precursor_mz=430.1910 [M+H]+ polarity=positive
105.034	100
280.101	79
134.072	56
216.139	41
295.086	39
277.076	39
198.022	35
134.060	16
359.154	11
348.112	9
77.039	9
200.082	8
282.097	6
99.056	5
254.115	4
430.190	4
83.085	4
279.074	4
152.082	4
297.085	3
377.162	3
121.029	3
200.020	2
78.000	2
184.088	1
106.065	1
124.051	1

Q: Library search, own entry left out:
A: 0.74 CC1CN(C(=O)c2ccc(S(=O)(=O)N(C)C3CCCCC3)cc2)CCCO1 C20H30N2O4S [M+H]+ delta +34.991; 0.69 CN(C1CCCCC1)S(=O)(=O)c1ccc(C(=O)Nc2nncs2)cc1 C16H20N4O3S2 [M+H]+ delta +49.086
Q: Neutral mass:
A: 429.1835
Q: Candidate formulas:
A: C21H27N5O3S (+0.6 ppm), C17H30ClF2N3O5 (-1.1 ppm), C18H25F6N3O2 (-3.2 ppm), C20H32Cl2F3NO (+5.6 ppm); 134 CHNOPSFCl formulas within 10 ppm
Q: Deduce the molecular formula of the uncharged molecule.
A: C21H27N5O3S
Q: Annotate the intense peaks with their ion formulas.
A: 280.101 C14H18NO3S+; 134.072 C7H8N3+; 105.034 C7H5O+
Q: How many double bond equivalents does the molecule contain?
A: 11
Q: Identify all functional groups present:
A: amide; nitrile; sulfonamide; benzene ring; pyrazole
Q: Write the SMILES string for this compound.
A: Cc1cc(NC(=O)c2ccc(S(=O)(=O)N(C)C3CCCCC3)cc2)n(CCC#N)n1
Q: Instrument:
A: Bruker timsTOF Pro 2
Q: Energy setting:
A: 40 eV
Q: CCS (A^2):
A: 218.6
